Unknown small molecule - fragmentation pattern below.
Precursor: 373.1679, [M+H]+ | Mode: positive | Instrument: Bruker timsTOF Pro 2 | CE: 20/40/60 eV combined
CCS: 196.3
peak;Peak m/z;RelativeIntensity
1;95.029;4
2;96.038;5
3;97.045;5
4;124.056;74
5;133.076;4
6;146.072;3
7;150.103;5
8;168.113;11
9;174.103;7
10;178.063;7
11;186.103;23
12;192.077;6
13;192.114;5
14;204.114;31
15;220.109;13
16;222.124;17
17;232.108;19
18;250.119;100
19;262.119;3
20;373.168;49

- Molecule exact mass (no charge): 372.1598
- Precursor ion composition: C19H22FN4O3+
- What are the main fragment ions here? 250.119 C12H16N3O3+, 232.108 C12H14N3O2+, 222.124 C11H16N3O2+, 204.114 C11H14N3O+, 124.056 C7H7FN+
- What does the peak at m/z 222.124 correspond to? C11H16N3O2+
- Precursor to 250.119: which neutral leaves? C7H6FN
- Which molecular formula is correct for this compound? C19H21FN4O3
- Sum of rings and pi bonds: 11
- Notes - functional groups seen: amide, lactam, benzene ring, pyrazole, aryl fluoride
- Best-matching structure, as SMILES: O=C(Nc1cc(C2CCOCC2)[nH]n1)C1CC(=O)N(c2ccc(F)cc2)C1
- Assigned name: 1-(4-fluorophenyl)-N-[5-(oxan-4-yl)-1H-pyrazol-3-yl]-5-oxopyrrolidine-3-carboxamide
